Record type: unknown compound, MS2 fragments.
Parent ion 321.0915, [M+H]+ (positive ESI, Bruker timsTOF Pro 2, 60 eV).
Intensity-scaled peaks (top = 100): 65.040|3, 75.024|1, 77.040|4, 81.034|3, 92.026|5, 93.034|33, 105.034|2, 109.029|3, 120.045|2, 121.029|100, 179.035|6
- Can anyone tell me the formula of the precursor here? C15H17N2O4S+
- What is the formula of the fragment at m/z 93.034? C6H5O+
- What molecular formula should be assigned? C15H16N2O4S
- 2D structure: CCN(C(=O)c1ccc(OCC(=O)O)cc1)c1nc(C)cs1
